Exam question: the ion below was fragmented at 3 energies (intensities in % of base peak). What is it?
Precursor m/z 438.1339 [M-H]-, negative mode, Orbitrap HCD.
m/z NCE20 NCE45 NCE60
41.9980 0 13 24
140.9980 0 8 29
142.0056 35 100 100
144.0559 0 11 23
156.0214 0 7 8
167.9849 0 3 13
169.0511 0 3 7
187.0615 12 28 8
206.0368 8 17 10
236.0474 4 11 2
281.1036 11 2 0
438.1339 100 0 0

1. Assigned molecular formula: C22H22ClN5O3
2. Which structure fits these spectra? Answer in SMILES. COc1ccc(Cl)cc1NC(=O)C1CCCN(C(=O)c2cc(-c3ccccn3)n[nH]2)C1
3. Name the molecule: N-(5-CHLORO-2-METHOXYPHENYL)-1-[5-(PYRIDIN-2-YL)-1H-PYRAZOLE-3-CARBONYL]PIPERIDINE-3-CARBOXAMIDE
